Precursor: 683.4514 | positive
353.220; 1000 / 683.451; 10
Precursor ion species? [2M+Na]+. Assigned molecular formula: C20H30N2O2. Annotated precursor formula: C40H60N4NaO4+. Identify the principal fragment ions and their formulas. 353.220 C20H30N2NaO2+. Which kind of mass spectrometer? Bruker timsTOF Pro 2. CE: 20/40/60 eV combined. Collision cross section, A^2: 269.6.
